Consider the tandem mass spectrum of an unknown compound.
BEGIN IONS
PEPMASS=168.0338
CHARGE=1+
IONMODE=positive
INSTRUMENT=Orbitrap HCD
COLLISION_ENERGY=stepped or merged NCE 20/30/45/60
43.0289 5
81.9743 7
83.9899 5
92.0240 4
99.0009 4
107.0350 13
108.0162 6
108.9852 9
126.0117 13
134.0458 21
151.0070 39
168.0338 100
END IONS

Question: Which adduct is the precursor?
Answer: [M+H]+
Question: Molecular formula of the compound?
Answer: C5H5N5S
Question: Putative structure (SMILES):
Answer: Nc1nc(S)c2[nH]cnc2n1
Question: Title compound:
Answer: 6-Thioguanine
